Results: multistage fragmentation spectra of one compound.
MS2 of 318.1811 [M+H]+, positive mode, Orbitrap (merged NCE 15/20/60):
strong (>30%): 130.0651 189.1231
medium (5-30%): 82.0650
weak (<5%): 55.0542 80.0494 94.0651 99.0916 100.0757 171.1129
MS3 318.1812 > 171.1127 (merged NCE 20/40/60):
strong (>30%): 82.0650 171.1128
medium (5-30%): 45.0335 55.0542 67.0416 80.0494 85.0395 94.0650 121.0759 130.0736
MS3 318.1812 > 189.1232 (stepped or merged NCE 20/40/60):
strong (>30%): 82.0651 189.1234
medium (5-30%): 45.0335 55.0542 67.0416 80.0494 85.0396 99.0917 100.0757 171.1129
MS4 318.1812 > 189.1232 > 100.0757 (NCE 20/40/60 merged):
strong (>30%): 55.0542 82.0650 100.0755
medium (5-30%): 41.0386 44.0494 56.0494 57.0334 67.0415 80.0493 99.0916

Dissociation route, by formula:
C17H24N3O3+ -(C9H9NO)-> C8H15N2O2+
C17H24N3O3+ -(C9H7N)-> C8H17N2O3+ -(C3H7NO2)-> C5H10NO+
MolecularFormula: C17H23N3O3. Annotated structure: COCC(=O)NC1CC(CO)N(Cc2c[nH]c3ccccc23)C1.
